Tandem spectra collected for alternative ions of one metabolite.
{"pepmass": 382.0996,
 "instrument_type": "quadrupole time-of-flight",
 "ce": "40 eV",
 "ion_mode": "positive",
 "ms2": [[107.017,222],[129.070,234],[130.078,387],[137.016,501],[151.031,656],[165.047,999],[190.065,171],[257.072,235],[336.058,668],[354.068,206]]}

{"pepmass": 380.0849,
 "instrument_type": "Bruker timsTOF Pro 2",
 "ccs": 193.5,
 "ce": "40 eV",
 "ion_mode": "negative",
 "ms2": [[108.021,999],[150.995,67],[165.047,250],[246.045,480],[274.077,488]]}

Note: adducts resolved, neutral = 381.0923 from 382.0996 as [M+H]+, 381.0922 from 380.0849 as [M-H]-.
{"formula": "C17H20ClN3O3S", "fragments": "from the [M-H]- precursor, 246.045 C12H9ClN3O-, 165.047 C10H10Cl-, 150.995 C8H4ClO-, 108.021 C4H2N3O-", "smiles": "CS(=O)(=O)CCn1ccc(NC(=O)C2(c3cccc(Cl)c3)CCC2)n1"}
